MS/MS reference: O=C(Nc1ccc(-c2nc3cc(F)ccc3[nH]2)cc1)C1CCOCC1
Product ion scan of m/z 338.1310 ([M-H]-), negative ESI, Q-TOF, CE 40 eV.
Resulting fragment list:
198.0598 54
225.0708 988
226.0782 603
252.0590 170
338.1317 999
CCS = 187.3
